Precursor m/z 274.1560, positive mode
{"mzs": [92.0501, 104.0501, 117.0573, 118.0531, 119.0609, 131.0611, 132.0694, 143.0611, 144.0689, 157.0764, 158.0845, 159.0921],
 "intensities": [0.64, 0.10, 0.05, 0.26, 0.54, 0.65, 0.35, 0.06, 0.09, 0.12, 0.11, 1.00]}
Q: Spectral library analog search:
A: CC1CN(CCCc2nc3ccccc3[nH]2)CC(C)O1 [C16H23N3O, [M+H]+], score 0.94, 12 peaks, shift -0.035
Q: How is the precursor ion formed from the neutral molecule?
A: [M+H]+
Q: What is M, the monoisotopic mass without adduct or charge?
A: 273.1477
Q: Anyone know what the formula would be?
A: C15H19N3O2
Q: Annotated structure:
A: O=C(NC(CC)c1nc2ccccc2[nH]1)C1CCOC1
Q: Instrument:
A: Bruker timsTOF Pro 2
Q: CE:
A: 60 eV
Q: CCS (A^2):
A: 163.6
